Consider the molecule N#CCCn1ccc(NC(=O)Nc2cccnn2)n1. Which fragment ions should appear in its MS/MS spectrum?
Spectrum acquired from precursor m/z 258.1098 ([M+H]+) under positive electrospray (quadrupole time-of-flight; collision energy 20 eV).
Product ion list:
[84.056, 0.02] C3H6N3+
[96.056, 0.85] C4H6N3+
[110.036, 0.37] C4H4N3O+
[137.083, 0.12] C6H9N4+
[163.062, 1.00] C7H7N4O+
[258.111, 0.19] C11H12N7O+
CCS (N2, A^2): 150.6
